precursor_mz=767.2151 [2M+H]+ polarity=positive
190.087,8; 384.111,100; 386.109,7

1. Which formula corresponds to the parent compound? C20H18ClN3O3
2. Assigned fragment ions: 384.111 C20H19ClN3O3+, 190.087 C11H12NO2+
3. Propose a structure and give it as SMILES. c1cc(C(C)NC(=O)c2cc3cc(Cl)ccc3[nH]2)cc(N2CCOC2=O)c1
4. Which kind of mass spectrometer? Bruker timsTOF Pro 2
5. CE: 20 eV
6. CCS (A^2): 259.7
